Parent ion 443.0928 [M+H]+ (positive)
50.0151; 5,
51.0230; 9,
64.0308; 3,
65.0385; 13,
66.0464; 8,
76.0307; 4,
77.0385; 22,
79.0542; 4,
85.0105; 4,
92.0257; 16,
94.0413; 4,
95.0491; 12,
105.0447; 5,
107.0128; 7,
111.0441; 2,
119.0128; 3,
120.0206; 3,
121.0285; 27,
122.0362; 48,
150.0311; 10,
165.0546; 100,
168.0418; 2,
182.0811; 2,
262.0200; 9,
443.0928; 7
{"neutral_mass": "442.0866", "formula": "C21H19ClN4O3S", "precursor_ion": "C21H20ClN4O3S+", "fragments": "262.0200 C12H9ClN3S+, 165.0546 C9H9O3+, 121.0285 C7H5O2+, 119.0128 C7H3O2+, 95.0491 C6H7O+, 79.0542 C6H7+, 77.0385 C6H5+, 76.0307 C6H4+", "diagnostic_ions": "77.0385 = phenyl", "smiles": "COc1cccc(C(=O)NCCc2csc3nc(-c4ccc(Cl)cc4)nn23)c1OC", "instrument": "Orbitrap ID-X, MSn scans merged into one pseudo-MS2", "collision_energy": "stepped or merged NCE 20/30/40/60"}
